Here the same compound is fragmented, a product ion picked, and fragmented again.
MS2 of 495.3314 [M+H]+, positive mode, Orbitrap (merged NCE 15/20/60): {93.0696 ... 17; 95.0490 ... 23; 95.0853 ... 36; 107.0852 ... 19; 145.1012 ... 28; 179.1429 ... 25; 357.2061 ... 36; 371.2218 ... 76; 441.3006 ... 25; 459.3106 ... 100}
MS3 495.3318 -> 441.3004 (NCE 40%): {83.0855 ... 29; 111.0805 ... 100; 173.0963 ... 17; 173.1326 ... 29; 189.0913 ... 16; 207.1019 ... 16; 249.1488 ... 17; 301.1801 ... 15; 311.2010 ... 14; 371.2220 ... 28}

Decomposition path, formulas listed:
C28H47O7+ -(H6O3)-> C28H41O4+
State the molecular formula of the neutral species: C28H46O7. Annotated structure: CC(CC(O)C(C)(O)C1CCC2(O)C3=CC(=O)C4CC(O)C(O)CC4(C)C3CCC12C)C(C)(C)O. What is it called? Makisteron-A. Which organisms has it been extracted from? Taxus cuspidata, Rhaponticum carthamoides, Tinospora hainanensis, Tinospora cordifolia and others.
